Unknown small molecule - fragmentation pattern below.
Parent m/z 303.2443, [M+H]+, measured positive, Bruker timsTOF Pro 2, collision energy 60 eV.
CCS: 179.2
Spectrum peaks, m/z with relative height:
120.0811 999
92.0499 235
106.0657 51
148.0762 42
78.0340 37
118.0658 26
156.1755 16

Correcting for [M+H]+, the parent compound comes out at 303.2443 - 1.0073 = 302.2370 Da.
Accurate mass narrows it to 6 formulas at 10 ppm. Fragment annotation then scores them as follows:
C16H31FN2O2 +0.2 ppm, 1%
C19H30N2O +4.0 ppm, 100%
C16H34N2OS -7.2 ppm, 1%
C12H27FN8 +9.1 ppm, 1%
Consensus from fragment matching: C19H30N2O (+4.0 ppm error, RDBE 6).
Peak-by-peak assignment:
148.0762 C9H10NO+, loss of C10H21N
120.0811 C8H10N+, loss of C11H21NO
106.0657 C7H8N+, loss of C12H23NO
92.0499 C6H6N+, loss of C13H25NO
78.0340 C5H4N+, loss of C14H27NO
Structural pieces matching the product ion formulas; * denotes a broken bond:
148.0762 *C(=O)CCCc1ccccn1
120.0811 *CCCc1ccccn1
106.0657 *CCc1ccccn1
92.0499 *Cc1ccccn1
Top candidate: 1-(4-tert-butylazepan-1-yl)-4-(pyridin-2-yl)butan-1-one, C19H30N2O, SMILES CC(C)(C)C1CCCN(C(=O)CCCc2ccccn2)CC1
